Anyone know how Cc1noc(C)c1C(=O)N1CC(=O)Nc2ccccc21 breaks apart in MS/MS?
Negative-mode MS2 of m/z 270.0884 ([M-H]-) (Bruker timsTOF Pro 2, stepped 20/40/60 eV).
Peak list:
83.0142	4
117.0465	31	C7H5N2-
133.0414	60	C7H5N2O-
145.0405	58	C8H5N2O-
187.0508	8
228.0786	31	C12H10N3O2-
229.0634	4
270.0891	100	C14H12N3O3-
